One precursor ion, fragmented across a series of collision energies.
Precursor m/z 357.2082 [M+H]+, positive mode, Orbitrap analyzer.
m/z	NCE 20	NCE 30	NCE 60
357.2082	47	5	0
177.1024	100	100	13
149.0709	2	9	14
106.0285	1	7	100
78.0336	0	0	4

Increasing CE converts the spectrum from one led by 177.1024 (C10H13N2O+) to one led by 106.0285 (C6H4NO+).
FORMULA	C20H25FN4O
CLASS	Diazinanes / Piperazines
SMILES	c1(N2CCN(CCC(C)NC(=O)c3cccnc3)CC2)ccc(F)cc1
NAME	Niaprazine
